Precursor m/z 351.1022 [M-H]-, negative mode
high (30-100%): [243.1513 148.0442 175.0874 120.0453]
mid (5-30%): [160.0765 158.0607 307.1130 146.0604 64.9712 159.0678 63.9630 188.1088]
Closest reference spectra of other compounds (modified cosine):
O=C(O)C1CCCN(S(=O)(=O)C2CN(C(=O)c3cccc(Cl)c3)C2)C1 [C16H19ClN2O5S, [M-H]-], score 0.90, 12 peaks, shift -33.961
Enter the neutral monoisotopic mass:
352.1093
Elemental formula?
C16H20N2O5S
Exercise: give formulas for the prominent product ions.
307.1130 C15H19N2O3S-; 160.0765 C10H10NO-; 158.0607 C10H8NO-; 148.0442 C5H10NO2S-; 120.0453 C7H6NO-
What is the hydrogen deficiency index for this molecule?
8
Inferred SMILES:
O=C(O)C1CCCN(S(=O)(=O)C2CN(C(=O)c3ccccc3)C2)C1
Instrument:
Bruker timsTOF Pro 2
Energy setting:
40 eV
Collision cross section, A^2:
180.8
